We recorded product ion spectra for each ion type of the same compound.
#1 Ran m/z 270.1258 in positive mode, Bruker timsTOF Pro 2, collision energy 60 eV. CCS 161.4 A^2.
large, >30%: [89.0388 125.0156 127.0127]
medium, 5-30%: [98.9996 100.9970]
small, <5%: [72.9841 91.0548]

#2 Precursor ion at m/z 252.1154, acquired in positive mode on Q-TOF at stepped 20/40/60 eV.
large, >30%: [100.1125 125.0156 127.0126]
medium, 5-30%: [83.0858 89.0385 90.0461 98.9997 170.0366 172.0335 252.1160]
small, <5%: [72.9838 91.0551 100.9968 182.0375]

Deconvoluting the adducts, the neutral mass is 269.1185 from 270.1258 as [M+H]+; 269.1187 from 252.1154 as [M+H-H2O]+.
Formula: C14H20ClNO2
Fragments: from the [M+H]+ precursor, 125.0156 C7H6Cl+, 89.0388 C7H5+
Smiles: CC(C)CC(O)CNC(=O)Cc1ccccc1Cl
Name: 2-(2-chlorophenyl)-N-(2-hydroxy-4-methylpentyl)acetamide
